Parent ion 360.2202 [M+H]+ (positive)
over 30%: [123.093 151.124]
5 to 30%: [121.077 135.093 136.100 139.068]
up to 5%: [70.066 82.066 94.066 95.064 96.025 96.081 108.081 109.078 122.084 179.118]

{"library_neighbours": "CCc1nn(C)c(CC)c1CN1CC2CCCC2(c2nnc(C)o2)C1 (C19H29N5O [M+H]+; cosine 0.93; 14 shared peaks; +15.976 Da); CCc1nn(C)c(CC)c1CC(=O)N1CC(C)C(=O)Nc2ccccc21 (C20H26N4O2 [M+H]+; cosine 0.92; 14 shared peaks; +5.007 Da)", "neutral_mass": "359.2121", "candidate_formulas": "C10H29N7O7 (+0.2 ppm), C19H26FN5O (+2.2 ppm), C17H31FN3O2P (-2.4 ppm), C20H35Cl2N (-4.8 ppm), C22H25N5 (+5.4 ppm); 28 CHNOPSFCl formulas within 10 ppm", "formula": "C19H26FN5O", "precursor_ion": "C19H27FN5O+", "fragments": "139.068 C7H8FN2+; 82.066 C5H8N+", "groups": "amide, pyridine, piperazine, pyrazole, aryl fluoride", "smiles": "CCc1nn(C)c(CC)c1CC(=O)N1CCN(c2ccc(F)cn2)CC1", "instrument": "Bruker timsTOF Pro 2", "collision_energy": "60 eV", "ccs": "193.8"}
